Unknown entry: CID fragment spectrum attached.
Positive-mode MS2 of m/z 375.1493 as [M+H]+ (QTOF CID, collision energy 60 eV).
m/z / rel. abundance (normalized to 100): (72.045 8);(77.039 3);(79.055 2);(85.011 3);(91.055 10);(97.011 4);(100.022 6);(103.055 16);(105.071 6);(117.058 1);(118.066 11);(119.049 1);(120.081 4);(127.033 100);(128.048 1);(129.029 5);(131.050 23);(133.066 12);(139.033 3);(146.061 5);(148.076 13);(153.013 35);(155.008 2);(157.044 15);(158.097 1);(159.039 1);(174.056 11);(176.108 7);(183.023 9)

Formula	C18H22N4O3S
Smiles	CN(C)C(=O)c1cccc(CCNC(=O)Nc2nc3c(s2)COCC3)c1
